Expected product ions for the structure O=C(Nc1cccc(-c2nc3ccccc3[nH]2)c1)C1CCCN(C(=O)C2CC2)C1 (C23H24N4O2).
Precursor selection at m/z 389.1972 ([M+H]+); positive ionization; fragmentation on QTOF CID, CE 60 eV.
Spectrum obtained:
strong (>30%): 84.0821 [C5H10N+] 210.1036 [C13H12N3+]
medium (5-30%): 112.0768 [C6H10NO+] 193.0771 [C13H9N2+] 236.0824 [C14H10N3O+]
weak (<5%): 222.1038 [C14H12N3+] 301.1451 [C19H17N4+] 303.1609 [C19H19N4+]
Collision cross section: 192.0
